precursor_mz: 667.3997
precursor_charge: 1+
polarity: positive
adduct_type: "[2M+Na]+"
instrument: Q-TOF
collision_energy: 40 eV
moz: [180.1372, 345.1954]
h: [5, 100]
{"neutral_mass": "322.2057", "formula": "C18H27FN2O2", "smiles": "CC(C)CC1(CO)CCCN1C(=O)NCCc1ccc(F)cc1", "name": "N-[2-(4-fluorophenyl)ethyl]-2-(hydroxymethyl)-2-(2-methylpropyl)pyrrolidine-1-carboxamide"}
